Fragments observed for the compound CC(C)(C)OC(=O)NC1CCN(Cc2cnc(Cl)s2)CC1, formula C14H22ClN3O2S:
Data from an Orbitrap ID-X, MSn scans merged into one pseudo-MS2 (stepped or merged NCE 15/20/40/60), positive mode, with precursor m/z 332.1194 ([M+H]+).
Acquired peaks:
> 30 %: m/z 131.9668 [C4H3ClNS+] 276.0569 [C10H15ClN3O2S+]
5–30 %: m/z 44.9794 70.9949 332.1194 [C14H23ClN3O2S+]
≤ 5 %: m/z 57.0697 [C4H9+] 82.0650 [C5H8N+] 215.0405 [C9H12ClN2S+]
